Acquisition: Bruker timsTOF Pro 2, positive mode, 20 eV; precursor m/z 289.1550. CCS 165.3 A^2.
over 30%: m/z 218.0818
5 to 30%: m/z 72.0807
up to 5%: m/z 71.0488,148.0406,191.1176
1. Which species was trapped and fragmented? [M+H]+
2. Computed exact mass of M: 288.1474
3. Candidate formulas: C16H20N2O3 (+1.1 ppm), C14H22F2N2S (+1.9 ppm), C11H23F3N2OS (-2.1 ppm), C11H21ClN6O (+4.1 ppm), C16H20F4 (-8.3 ppm); 20 CHNOPSFCl formulas within 10 ppm
4. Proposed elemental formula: C16H20N2O3
5. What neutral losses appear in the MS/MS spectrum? C4H9N (pyrrolidine) to 218.0818
6. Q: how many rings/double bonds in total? 8
7. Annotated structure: O=C(Nc1ccccc1C(=O)N1CCCC1)C1CCCO1
